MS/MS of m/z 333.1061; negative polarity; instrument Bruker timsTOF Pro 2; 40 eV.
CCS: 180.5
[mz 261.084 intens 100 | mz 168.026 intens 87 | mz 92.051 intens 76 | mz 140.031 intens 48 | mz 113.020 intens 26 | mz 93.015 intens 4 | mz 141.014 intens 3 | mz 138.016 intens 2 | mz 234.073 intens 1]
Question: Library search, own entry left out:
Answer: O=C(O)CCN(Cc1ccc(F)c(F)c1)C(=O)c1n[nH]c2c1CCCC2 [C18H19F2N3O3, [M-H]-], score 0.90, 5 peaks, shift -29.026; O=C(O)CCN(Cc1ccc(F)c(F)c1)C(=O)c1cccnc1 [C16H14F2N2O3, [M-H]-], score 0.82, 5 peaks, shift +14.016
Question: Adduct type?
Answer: [M-H]-
Question: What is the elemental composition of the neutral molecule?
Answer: C17H16F2N2O3
Question: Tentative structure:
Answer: Cc1ccc(C(=O)N(CCC(=O)O)Cc2ccc(F)c(F)c2)cn1
